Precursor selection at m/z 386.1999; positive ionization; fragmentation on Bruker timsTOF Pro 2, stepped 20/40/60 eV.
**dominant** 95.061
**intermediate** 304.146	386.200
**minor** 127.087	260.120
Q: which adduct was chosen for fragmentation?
[M+H]+
What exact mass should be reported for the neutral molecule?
385.1914
Neutral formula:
C20H24FN5O2
Top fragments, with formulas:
304.146 C16H19FN3O2+, 260.120 C14H15FN3O+, 127.087 C6H11N2O+
Which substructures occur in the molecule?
amide, methoxy, tertiary amine, benzene ring, indole, pyrazole, aryl fluoride
Report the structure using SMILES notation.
COc1ccc(F)c2[nH]c(C(=O)N3CCCN(Cc4cnn(C)c4)CC3)cc12
What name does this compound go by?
7-fluoro-4-methoxy-2-{4-[(1-methyl-1H-pyrazol-4-yl)methyl]-1,4-diazepane-1-carbonyl}-1H-indole
